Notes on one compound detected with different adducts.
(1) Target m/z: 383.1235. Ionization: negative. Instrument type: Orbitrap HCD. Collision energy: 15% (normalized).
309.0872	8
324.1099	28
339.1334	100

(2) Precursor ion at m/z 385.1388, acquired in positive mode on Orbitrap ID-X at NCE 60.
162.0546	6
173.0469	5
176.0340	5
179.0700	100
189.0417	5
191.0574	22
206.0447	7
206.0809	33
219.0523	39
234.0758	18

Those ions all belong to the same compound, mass 384.1308 from 383.1235 as [M-H]-, 384.1315 from 385.1388 as [M+H]+.
formula	C20H20N2O6
fragments	from the [M+H]+ precursor, 234.0758 C12H12NO4+; 219.0523 C11H9NO4+; 206.0809 C11H12NO3+; 191.0574 C10H9NO3+; 162.0546 C9H8NO2+
smiles	COc1cc2cc(C(=O)NC(C(=O)O)c3ccccc3)[nH]c2c(OC)c1OC
